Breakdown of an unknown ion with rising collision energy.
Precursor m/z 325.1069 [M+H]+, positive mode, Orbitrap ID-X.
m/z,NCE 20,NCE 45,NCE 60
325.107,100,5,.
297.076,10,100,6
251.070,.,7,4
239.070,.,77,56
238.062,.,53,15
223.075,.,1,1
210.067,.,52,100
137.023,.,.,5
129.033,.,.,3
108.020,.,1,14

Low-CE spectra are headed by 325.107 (C19H17O5+); high-CE spectra are headed by 210.067 (C14H10O2+).
Fragments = 297.076 C17H13O5+; 239.070 C15H11O3+; 238.062 C15H10O3+; 210.067 C14H10O2+
Formula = C19H16O5
Class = Flavones
Smiles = CCOC(=O)COc1ccc2c(=O)cc(-c3ccccc3)oc2c1
Name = Efloxate
